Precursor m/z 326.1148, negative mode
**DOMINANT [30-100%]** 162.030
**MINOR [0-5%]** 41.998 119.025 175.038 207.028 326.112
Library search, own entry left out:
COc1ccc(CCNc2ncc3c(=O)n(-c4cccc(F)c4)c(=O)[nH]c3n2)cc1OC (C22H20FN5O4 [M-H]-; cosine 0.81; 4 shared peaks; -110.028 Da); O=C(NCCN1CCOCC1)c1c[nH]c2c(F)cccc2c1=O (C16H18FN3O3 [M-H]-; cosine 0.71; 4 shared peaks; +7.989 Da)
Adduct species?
[M-H]-
Monoisotopic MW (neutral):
327.1219
Possible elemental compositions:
C17H17N3O4 (+0.5 ppm), C10H17N9O2S (-1.6 ppm), C13H21F3NO3P (+2.9 ppm), C10H14F5N7 (-3.1 ppm); 24 CHNOPSFCl formulas within 5 ppm
What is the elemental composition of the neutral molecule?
C17H17N3O4
Structure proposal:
COc1ccc(CCn2c(=O)[nH]c3cccnc3c2=O)cc1OC
MS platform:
Orbitrap ID-X
Collision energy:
NCE 45%
